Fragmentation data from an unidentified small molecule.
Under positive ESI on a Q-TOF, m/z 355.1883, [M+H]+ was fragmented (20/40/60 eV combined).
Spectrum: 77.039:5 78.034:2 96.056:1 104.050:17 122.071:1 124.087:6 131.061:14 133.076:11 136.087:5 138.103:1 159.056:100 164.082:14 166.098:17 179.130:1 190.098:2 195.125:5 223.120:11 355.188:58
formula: C18H22N6O2
smiles: Cc1ccc2ncc(C(=O)N(C)CC3OCCC3c3nc(C)n[nH]3)n2c1
